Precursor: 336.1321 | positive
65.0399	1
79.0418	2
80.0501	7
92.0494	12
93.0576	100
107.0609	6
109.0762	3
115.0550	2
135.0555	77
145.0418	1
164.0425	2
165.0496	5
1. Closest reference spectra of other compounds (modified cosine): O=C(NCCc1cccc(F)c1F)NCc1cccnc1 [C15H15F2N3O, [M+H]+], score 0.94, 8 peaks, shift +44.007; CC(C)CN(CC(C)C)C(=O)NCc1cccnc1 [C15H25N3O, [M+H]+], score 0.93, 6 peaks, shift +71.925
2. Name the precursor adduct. [M+H]+
3. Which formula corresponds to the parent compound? C17H16F3N3O
4. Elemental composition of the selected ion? C17H17F3N3O+
5. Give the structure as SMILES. O=C(NCc1cccnc1)NC1(C(F)(F)F)CCc2ccccc21
6. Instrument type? Bruker timsTOF Pro 2
7. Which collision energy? 60 eV
8. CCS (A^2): 246.1
